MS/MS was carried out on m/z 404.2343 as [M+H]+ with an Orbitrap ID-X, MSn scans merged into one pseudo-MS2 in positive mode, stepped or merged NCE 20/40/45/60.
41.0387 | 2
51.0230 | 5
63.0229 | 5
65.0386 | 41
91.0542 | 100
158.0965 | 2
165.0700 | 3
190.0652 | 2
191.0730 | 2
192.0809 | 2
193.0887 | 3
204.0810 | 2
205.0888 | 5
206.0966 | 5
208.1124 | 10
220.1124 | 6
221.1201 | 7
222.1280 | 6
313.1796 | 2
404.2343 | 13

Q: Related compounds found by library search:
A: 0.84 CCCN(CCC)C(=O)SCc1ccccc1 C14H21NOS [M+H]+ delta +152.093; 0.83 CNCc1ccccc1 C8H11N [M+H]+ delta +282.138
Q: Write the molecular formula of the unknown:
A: C25H29N3O2
Q: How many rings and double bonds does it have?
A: 13
Q: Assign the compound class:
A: Indoloquinolines
Q: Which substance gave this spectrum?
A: metergoline
Q: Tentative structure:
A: CN1CC(CNC(=O)OCc2ccccc2)CC2c3cccc4c3c(cn4C)CC21
